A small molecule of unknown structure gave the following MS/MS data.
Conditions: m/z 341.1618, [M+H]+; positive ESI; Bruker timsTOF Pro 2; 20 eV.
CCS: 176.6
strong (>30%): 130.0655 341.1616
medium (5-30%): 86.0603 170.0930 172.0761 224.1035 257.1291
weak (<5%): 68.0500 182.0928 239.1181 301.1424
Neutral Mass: 340.1535
Precursor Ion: C18H21N4O3+
Fragments: 170.0930 C7H12N3O2+; 130.0655 C9H8N+; 86.0603 C4H8NO+
Formula: C18H20N4O3
Rdbe: 11
Groups: amide, alcohol, benzene ring, indole, pyrrolidine
Smiles: Cc1noc(C2CC(O)CN2C(=O)CCn2ccc3ccccc32)n1
